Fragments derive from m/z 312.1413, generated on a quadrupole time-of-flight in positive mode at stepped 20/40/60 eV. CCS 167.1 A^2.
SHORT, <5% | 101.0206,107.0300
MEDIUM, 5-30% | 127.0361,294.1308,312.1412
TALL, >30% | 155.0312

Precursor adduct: [M+H]+
What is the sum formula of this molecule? C16H19F2NO3
Annotated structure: Cc1cc(F)c(C(=O)N2CCCC(CCC(=O)O)C2)cc1F
Known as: 3-[1-(2,5-difluoro-4-methylbenzoyl)piperidin-3-yl]propanoic acid
